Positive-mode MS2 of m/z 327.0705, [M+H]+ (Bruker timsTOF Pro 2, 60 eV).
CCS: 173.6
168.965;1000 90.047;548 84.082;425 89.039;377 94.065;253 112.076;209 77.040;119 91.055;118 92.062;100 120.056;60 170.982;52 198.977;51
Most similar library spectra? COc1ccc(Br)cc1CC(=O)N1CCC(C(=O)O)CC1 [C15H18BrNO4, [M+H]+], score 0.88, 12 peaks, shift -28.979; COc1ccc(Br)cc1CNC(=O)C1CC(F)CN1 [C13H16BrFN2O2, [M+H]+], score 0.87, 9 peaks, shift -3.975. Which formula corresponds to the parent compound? C14H19BrN2O2. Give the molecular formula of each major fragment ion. 168.965 C7H6Br+; 90.047 C7H6+; 84.082 C5H10N+. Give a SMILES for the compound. COc1ccc(Br)cc1CNC(=O)C1CCNCC1.
